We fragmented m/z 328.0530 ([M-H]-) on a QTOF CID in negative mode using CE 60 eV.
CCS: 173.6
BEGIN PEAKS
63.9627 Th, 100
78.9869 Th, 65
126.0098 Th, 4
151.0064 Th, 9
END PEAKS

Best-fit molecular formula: C13H16ClN3O3S. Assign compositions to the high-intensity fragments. 151.0064 C7H4ClN2-, 78.9869 CH3O2S-, 63.9627 O2S-. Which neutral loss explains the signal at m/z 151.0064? C6H11NO3S. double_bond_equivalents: 7. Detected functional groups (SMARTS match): amide, sulfone, pyridine, imidazole, aryl chloride. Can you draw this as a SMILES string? CC(C)NC(=O)CS(=O)(=O)Cc1cn2cc(Cl)ccc2n1.
